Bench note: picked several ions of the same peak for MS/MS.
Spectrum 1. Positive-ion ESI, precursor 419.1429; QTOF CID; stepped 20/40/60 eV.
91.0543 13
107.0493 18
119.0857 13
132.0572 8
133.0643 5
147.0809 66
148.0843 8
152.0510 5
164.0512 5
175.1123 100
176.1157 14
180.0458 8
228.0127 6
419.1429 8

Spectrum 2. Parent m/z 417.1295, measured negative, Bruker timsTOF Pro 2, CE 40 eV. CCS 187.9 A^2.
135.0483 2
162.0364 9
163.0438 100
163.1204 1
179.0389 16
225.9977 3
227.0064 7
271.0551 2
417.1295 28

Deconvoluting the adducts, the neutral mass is 418.1356 from 419.1429 as [M+H]+; 418.1368 from 417.1295 as [M-H]-.
FORMULA	C21H23FN2O4S
FRAGMENTS	from the [M+H]+ precursor, 147.0809 C10H11O+, 132.0572 C9H8O+, 119.0857 C9H11+, 107.0493 C7H7O+, 91.0543 C7H7+
SMILES	CCOc1ccc(C2CCCN2S(=O)(=O)c2cc3c(cc2F)NC(=O)CC3)cc1
